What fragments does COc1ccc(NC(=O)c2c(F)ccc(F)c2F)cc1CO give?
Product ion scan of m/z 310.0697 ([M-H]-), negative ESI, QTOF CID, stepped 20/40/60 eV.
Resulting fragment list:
strong (>30%): 111.0048 [C6HF2-] 131.0118 [C6H2F3-]
medium (5-30%): 90.9981 [C6F-] 118.0300 [C7H4NO-] 148.0405 [C8H6NO2-]
Collision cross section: 170.9
